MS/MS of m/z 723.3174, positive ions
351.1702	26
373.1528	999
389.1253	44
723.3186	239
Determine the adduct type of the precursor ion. [2M+Na]+. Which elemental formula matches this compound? C21H22N2O3. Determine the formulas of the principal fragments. 373.1528 C21H22N2NaO3+. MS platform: Bruker timsTOF Pro 2. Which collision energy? 20 eV. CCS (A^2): 258.9.
